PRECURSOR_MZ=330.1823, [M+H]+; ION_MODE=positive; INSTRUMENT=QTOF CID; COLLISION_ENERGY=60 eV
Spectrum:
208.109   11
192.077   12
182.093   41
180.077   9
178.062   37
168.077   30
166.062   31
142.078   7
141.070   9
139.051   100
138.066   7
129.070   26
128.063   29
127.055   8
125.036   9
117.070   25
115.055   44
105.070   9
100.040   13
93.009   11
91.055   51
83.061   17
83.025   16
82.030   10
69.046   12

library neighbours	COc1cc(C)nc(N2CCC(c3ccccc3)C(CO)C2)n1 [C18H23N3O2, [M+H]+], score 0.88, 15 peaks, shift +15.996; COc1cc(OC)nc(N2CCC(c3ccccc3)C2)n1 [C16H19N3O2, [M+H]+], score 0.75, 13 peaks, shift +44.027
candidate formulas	C16H28NO4P (-1.7 ppm), C18H23N3O3 (+3.3 ppm), C16H25F2N3S (+3.9 ppm), C12H24N7O2P (+6.4 ppm); 35 CHNOPSFCl formulas within 10 ppm
formula	C18H23N3O3
smiles	COc1cc(OC)nc(N2CCC(c3ccccc3)C(CO)C2)n1
